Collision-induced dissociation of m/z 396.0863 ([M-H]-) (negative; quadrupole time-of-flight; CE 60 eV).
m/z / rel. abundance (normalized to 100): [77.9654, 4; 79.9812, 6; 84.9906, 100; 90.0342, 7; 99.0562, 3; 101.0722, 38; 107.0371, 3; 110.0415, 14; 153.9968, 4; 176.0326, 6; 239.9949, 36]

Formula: C14H18F3N3O5S
Smiles: CNC(=O)CN(C)C(=O)CCNS(=O)(=O)c1ccc(OC(F)(F)F)cc1
Name: N-methyl-N-[(methylcarbamoyl)methyl]-3-[4-(trifluoromethoxy)benzenesulfonamido]propanamide
